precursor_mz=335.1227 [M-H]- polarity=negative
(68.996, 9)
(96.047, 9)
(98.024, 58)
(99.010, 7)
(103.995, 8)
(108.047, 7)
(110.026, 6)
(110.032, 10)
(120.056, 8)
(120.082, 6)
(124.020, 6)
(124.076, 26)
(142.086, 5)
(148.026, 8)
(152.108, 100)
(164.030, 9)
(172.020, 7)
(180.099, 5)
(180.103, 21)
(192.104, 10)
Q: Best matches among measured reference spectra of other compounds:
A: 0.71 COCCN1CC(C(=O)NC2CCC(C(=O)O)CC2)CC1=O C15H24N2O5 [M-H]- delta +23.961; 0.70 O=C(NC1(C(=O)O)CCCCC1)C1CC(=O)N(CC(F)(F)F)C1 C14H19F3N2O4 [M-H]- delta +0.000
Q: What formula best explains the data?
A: C14H19F3N2O4
Q: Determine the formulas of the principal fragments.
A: 180.103 C10H14NO2-; 152.108 C9H14NO-; 148.026 C5H3F3N2-; 124.076 C7H10NO-; 120.056 C8H8O-; 103.995 C3F2NO-; 98.024 C4H4NO2-; 68.996 CF3-
Q: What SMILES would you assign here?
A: O=C(O)C1CCC(NC(=O)C2CC(=O)N(CC(F)(F)F)C2)CC1
Q: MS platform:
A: Bruker timsTOF Pro 2
Q: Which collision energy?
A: 60 eV
Q: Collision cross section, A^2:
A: 183.4
